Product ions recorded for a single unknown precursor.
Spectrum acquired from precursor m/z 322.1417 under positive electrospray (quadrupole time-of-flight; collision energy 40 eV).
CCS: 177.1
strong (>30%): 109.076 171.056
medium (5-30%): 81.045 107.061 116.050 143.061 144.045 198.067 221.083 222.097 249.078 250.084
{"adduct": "[M+H]+", "formula": "C16H15N7O", "groups": "benzene ring, imidazole, pyrazole", "smiles": "CCn1ccnc1Cn1nnc2c(cnn2-c2ccccc2)c1=O", "name": "3-[(1-ethyl-1H-imidazol-2-yl)methyl]-7-phenyl-3H,4H,7H-pyrazolo[3,4-d][1,2,3]triazin-4-one"}
